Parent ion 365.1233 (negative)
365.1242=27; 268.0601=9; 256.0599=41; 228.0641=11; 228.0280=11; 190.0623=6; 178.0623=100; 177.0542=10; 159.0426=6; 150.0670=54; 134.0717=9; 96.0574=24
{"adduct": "[M-H]-", "neutral_mass": "366.1304", "candidate_formulas": "C17H17F3N4O2 (+0.6 ppm), C19H24ClFN2S (-7.4 ppm), C13H13F3N10 (+7.9 ppm); 99 CHNOPSFCl formulas within 10 ppm", "formula": "C17H17F3N4O2", "smiles": "Cn1nccc1NC(=O)C1CC(=O)N(Cc2cccc(C(F)(F)F)c2)C1", "instrument": "Bruker timsTOF Pro 2", "collision_energy": "40 eV", "ccs": "182.8"}
